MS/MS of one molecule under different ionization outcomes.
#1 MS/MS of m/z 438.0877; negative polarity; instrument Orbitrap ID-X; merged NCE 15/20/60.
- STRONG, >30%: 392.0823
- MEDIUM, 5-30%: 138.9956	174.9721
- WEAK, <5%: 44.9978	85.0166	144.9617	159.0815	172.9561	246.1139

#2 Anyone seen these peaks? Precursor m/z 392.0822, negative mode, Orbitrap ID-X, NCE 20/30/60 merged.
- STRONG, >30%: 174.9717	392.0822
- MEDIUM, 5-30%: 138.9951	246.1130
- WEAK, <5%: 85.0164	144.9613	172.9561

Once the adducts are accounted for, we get 393.0895 from 438.0877 as [M+HCOO]-; 393.0895 from 392.0822 as [M-H]-.
FORMULA	C20H21Cl2NO3
FRAGMENTS	from the [M+HCOO]- precursor, 392.0823 C20H20Cl2NO3-, 174.9721 C7H5Cl2O-, 144.9617 C6H3Cl2-, 138.9956 C7H4ClO-
SMILES	O=C(NCC1(c2ccccc2)CCOCC1)C(O)c1cc(Cl)cc(Cl)c1
